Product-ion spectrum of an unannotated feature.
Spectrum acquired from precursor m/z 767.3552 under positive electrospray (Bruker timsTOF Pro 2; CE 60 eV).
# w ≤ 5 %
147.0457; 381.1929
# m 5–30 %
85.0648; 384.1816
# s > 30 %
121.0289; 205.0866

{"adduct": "[2M+H]+", "formula": "C22H25NO5", "rdbe": "11", "groups": "amide; benzene ring", "smiles": "CN(CC1COc2ccccc2O1)C(=O)c1ccc(OCC2CCCO2)cc1"}
